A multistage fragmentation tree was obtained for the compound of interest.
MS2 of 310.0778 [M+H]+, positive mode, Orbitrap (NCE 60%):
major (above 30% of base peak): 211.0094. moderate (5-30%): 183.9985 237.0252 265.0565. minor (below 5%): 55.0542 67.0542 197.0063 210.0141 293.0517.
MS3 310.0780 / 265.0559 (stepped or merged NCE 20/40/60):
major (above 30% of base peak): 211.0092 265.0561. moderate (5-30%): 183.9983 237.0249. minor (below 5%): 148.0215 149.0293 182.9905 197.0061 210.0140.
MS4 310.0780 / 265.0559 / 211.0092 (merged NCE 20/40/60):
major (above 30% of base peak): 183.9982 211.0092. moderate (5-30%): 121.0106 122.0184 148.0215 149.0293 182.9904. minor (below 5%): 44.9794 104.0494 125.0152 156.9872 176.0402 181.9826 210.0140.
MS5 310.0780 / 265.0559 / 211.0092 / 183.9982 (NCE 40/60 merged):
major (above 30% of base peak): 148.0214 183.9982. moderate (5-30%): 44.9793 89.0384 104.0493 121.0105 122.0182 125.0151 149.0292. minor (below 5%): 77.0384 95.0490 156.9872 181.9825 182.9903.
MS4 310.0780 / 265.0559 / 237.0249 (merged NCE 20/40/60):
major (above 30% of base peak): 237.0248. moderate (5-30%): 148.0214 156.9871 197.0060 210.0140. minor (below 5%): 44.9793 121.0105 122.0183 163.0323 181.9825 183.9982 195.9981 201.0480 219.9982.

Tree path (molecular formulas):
C14H17ClN3OS+, minus CH3NO gives C13H14ClN2S+, minus C4H6 gives C9H8ClN2S+, minus CHN gives C8H7ClNS+
C14H17ClN3OS+, minus CH3NO gives C13H14ClN2S+, minus C2H4 gives C11H10ClN2S+
- Elemental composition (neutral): C14H16ClN3OS
- Enter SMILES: C1CC(C(N)=O)CCN1c1nc2c(C)cc(Cl)cc2s1
- What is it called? 1-(6-Chloro-4-methyl-1,3-benzothiazol-2-yl)piperidine-4-carboxamide
